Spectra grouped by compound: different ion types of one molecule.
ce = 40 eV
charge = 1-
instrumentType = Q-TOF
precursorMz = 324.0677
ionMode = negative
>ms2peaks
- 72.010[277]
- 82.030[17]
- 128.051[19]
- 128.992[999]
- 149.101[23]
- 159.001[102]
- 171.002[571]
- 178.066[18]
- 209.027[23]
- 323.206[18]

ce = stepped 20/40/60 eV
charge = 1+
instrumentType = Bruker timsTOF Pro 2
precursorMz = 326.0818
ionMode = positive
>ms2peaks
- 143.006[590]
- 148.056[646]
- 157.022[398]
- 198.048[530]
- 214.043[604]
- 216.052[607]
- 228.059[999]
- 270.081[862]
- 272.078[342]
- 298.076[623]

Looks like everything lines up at 325.0750 from 324.0677 as [M-H]-, 325.0745 from 326.0818 as [M+H]+ neutral.
Top-ranked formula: C13H13ClFN5O2. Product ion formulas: from the [M-H]- precursor, 171.002 C8H5ClFO-; 159.001 C7H5ClFO-; 128.992 C6H3ClF-. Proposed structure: O=C(Cn1cnnn1)N1CCOC(c2ccc(F)c(Cl)c2)C1.
